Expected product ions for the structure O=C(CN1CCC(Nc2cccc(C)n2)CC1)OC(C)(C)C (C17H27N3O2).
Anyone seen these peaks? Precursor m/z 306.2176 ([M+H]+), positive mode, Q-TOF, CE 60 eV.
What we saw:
5–30 %: 147.091, 142.086, 124.077, 121.076, 114.091, 94.065, 86.060, 85.064, 84.080, 82.065, 81.058, 70.066, 68.050
> 30 %: 114.055, 109.076, 96.081, 92.050, 88.039, 83.073
Collision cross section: 173.5
